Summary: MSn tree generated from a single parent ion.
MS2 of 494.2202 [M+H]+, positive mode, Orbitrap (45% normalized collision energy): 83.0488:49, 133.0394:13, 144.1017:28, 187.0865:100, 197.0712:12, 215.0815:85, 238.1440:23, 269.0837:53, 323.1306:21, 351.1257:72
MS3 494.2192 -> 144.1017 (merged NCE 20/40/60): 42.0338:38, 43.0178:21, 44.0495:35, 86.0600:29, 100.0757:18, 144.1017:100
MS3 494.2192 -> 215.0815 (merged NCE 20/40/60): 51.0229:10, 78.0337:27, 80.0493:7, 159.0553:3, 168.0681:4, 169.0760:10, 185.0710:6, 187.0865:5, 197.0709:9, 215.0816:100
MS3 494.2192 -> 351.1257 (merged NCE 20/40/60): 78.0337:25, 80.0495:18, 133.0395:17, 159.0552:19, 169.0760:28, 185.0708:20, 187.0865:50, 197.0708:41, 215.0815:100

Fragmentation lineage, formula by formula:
C26H29FN5O4+ -(C19H15FN4O2)-> C7H14NO2+
C26H29FN5O4+ -(C7H13NO2)-> C19H16FN4O2+
formula: C26H28FN5O4
smiles: O=C(C1CCN(c2ncccc2-c2nc(-c3cccc(F)c3)no2)CC1)N1CCC2(CC1)OCCO2
